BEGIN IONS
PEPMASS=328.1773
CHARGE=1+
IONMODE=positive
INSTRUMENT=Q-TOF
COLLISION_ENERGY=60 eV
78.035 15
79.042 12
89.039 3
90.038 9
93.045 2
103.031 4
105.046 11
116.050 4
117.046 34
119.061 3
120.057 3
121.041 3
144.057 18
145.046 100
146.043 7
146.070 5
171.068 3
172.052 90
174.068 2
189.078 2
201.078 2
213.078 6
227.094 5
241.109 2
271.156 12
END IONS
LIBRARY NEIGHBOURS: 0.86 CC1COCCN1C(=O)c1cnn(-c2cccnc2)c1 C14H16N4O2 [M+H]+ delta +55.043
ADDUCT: [M+H]+
FORMULA: C17H21N5O2
SMILES: CCC1(CC)CNC(=O)C1NC(=O)c1cnn(-c2cccnc2)c1
